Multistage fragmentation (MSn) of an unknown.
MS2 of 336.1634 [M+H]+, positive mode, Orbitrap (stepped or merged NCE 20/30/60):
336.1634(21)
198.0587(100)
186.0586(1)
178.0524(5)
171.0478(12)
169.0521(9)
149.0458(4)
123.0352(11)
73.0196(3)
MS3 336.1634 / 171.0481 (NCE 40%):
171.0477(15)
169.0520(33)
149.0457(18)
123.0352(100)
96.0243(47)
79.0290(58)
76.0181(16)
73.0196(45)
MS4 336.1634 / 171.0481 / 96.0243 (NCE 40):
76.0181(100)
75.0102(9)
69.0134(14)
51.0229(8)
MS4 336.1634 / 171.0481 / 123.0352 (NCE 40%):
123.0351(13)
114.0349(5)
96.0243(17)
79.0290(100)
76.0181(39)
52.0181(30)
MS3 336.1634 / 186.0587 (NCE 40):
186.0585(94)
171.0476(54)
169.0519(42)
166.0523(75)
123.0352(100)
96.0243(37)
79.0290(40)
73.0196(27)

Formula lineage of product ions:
C16H20F2N5O+, minus C10H15NO gives C6H5F2N4+, minus FHN2 gives C6H4FN2+
C16H20F2N5O+, minus C10H14O gives C6H6F2N5+
- Assigned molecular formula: C16H19F2N5O
- 2D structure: FC(F)c1nnc2ccc(N3CC4(CCOCC4)C3C3CC3)nn12
